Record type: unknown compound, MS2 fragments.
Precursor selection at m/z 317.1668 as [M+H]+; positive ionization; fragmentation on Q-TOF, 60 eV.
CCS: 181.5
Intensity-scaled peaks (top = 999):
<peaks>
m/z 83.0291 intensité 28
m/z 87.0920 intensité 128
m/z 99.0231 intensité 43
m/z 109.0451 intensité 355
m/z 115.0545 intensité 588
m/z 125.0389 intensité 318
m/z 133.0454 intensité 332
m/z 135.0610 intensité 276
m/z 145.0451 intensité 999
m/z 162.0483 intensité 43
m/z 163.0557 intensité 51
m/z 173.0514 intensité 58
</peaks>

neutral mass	316.1587
precursor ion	C18H22FN2O2+
fragments	145.0451 C10H6F+; 133.0454 C9H6F+; 125.0389 C10H5+; 115.0545 C9H7+; 109.0451 C7H6F+
diagnostic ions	109.0451 = fluorobenzyl
formula	C18H21FN2O2
rdbe	9
groups	amide; benzene ring; piperazine; aryl fluoride
smiles	C1CN(C(=O)C2CC2)CCN1C(=O)C1CC1c1ccc(F)cc1
